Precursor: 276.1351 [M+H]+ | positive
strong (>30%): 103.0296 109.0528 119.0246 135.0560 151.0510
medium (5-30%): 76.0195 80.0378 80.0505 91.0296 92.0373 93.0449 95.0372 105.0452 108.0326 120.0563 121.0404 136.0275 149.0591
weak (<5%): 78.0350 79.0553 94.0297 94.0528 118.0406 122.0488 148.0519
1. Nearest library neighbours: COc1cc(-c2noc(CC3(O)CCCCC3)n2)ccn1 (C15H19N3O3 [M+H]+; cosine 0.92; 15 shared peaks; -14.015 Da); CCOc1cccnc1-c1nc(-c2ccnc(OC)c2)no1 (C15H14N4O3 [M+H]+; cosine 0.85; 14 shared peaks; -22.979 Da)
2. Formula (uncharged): C14H17N3O3
3. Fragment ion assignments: 151.0510 C7H7N2O2+, 136.0275 C6H4N2O2+, 135.0560 C7H7N2O+, 119.0246 C6H3N2O+, 109.0528 C6H7NO+
4. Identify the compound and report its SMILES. C(c1nc(-c2ccnc(OC)c2)no1)C1(O)CCCC1
5. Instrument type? Bruker timsTOF Pro 2
6. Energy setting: 60 eV
7. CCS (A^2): 168.6
